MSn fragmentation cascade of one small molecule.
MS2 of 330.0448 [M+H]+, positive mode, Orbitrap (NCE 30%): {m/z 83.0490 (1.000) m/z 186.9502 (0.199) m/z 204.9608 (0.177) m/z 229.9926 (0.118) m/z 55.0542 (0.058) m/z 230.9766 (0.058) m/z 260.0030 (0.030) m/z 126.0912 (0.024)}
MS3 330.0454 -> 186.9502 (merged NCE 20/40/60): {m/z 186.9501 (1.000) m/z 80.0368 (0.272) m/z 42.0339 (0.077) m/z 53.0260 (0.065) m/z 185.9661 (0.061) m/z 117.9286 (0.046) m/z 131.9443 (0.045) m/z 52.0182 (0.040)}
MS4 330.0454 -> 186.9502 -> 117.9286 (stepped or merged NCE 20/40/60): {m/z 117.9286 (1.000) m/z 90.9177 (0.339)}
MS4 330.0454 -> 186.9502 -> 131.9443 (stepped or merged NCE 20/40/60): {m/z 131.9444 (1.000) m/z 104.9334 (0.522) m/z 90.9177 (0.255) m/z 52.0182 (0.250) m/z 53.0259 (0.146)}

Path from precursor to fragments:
C12H17BrN3O3+ -(C7H13NO2)-> C5H4BrN2O+ -(C2HNO)-> C3H3BrN+
formula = C12H16BrN3O3
smiles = Cn1cc(Br)c(C(=O)N2CCOC3(CCOC3)C2)n1
name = 9-(4-bromo-1-methyl-1H-pyrazole-3-carbonyl)-2,6-dioxa-9-azaspiro[4.5]decane
